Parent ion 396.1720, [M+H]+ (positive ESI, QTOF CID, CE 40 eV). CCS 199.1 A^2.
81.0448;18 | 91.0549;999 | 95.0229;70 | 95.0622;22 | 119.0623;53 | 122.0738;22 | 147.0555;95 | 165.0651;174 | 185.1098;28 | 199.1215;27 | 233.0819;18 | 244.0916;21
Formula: C22H22FN3O3
Fragments: 165.0651 C8H9N2O2+; 147.0555 C8H7N2O+; 95.0229 C4H3N2O+
Rdbe: 13
Smiles: COc1ccc(NC(=O)C2CCOC2c2ccnn2Cc2ccccc2)cc1F
